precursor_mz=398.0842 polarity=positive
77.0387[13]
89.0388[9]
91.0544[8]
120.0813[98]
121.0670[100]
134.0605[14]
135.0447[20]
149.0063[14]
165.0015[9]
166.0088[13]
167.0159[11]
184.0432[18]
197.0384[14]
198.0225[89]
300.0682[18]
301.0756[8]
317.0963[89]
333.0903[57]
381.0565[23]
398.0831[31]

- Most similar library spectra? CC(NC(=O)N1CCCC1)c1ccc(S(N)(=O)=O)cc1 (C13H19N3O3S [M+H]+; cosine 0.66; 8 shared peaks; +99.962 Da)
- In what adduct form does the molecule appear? [M+H]+
- Provide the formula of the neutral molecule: C16H19N3O5S2
- Give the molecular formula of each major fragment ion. 381.0565 C16H17N2O5S2+; 317.0963 C16H17N2O3S+; 198.0225 C8H8NO3S+; 184.0432 C8H10NO2S+; 120.0813 C8H10N+
- Hydrogen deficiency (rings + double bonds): 9
- Key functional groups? amide; sulfonamide; benzene ring
- Inferred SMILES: Cc1cc(CNC(=O)c2ccc(S(N)(=O)=O)c(C)c2)ccc1S(N)(=O)=O
- MS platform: Bruker timsTOF Pro 2
- Energy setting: 20/40/60 eV combined
- CCS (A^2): 204.1
